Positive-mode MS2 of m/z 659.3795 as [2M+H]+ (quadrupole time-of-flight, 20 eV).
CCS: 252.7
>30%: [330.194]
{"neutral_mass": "329.1852", "formula": "C17H23N5O2", "precursor_ion": "C34H47N10O4+", "rdbe": "9"}
